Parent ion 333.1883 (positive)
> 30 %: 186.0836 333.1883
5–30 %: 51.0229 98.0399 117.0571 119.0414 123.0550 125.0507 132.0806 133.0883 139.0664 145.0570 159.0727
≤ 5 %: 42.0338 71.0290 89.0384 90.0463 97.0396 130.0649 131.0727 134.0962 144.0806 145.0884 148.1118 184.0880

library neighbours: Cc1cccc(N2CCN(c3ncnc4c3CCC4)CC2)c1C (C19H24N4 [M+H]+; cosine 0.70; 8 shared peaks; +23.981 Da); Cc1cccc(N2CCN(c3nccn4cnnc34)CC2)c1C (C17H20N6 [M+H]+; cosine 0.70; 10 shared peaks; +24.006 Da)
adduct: [M+H]+
candidate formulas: C20H28O2S (+0.1 ppm), C18H22F2N4 (-0.7 ppm), C10H26F2N6O2S (+1.3 ppm); 15 CHNOPSFCl formulas within 5 ppm
formula: C18H22F2N4
fragments: 186.0836 C8H10F2N3+, 145.0570 C6H7F2N2+, 144.0806 C10H10N+, 132.0806 C9H10N+, 130.0649 C9H8N+, 125.0507 C6H6FN2+, 89.0384 C7H5+, 51.0229 C4H3+
name: 4-(difluoromethyl)-6-[4-(2,3-dimethylphenyl)piperazin-1-yl]-2-methylpyrimidine
smiles: Cc1nc(C(F)F)cc(N2CCN(c3cccc(C)c3C)CC2)n1
instrument: Orbitrap ID-X, MSn scans merged into one pseudo-MS2
collision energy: merged NCE 20/40/60
